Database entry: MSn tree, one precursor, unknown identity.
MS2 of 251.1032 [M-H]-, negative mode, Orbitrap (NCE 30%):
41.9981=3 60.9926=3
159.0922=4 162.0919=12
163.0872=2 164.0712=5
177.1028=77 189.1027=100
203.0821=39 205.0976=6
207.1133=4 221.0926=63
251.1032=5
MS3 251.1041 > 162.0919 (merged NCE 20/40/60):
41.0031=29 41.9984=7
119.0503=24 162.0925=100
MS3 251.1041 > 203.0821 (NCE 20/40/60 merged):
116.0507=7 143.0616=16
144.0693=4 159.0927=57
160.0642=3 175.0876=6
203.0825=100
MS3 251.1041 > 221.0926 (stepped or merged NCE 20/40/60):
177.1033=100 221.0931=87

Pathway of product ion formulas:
C12H15N2O4- -(C2H3NO3)-> C10H12NO-
C12H15N2O4- -(CH4O2)-> C11H11N2O2-
C12H15N2O4- -(CH2O)-> C11H13N2O3-
Q: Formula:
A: C12H16N2O4
Q: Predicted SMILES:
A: CN(C)c1cccc(C(=O)NC(CO)C(=O)O)c1
